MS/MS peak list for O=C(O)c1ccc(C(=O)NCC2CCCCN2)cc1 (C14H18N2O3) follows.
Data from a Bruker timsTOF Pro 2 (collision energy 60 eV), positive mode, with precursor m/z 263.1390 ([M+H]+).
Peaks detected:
[m/z 149.0272 intensiteit 100; m/z 121.0288 intensiteit 99; m/z 79.0542 intensiteit 35; m/z 103.0187 intensiteit 34; m/z 93.0341 intensiteit 30; m/z 77.0388 intensiteit 29; m/z 75.0232 intensiteit 25; m/z 98.0971 intensiteit 24; m/z 81.0704 intensiteit 14; m/z 139.0386 intensiteit 12; m/z 74.0159 intensiteit 5; m/z 148.0400 intensiteit 5; m/z 65.0379 intensiteit 4; m/z 84.0805 intensiteit 4; m/z 135.0457 intensiteit 3; m/z 91.0568 intensiteit 2]
Collision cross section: 166.6
